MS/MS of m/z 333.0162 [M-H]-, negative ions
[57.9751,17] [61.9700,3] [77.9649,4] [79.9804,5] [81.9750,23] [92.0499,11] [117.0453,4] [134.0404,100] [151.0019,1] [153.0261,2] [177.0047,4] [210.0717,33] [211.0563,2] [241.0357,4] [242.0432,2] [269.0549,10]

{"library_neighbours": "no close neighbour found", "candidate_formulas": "C10H3F5N6O2 (-0.9 ppm), C9H16ClFN2O4S2 (+3.2 ppm), C15H11FN2O2S2 (-3.4 ppm); 57 CHNOPSFCl formulas within 5 ppm", "formula": "C15H11FN2O2S2", "groups": "sulfonamide, benzene ring, aryl fluoride", "smiles": "NS(=O)(=O)c1ccc(-c2sncc2-c2ccc(F)cc2)cc1", "instrument": "Orbitrap ID-X", "collision_energy": "NCE 60"}
